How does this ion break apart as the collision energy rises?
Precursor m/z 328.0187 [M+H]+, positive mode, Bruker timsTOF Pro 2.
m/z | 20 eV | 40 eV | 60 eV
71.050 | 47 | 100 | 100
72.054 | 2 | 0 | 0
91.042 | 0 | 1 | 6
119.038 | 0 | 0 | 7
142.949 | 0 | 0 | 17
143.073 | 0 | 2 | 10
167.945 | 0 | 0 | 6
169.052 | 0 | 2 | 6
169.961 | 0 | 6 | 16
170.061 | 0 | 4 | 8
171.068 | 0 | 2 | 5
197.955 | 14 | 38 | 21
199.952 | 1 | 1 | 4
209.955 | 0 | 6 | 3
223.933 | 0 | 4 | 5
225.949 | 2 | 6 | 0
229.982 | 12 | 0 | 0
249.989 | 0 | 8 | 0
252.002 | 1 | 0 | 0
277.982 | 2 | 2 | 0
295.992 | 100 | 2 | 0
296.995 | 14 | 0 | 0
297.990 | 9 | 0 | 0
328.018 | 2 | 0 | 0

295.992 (C12H11BrNO3+) dominates at low energy and 71.050 (C4H7O+) at high energy.
FRAGMENTS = 295.992 C12H11BrNO3+; 229.982 C8H9BrNO2+; 197.955 C7H5BrNO+; 169.961 C6H5BrN+; 143.073 C10H9N+; 71.050 C4H7O+
FORMULA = C13H14BrNO4
SMILES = N(C(=O)C1CCCO1)c1cc(Br)ccc1C(=O)OC
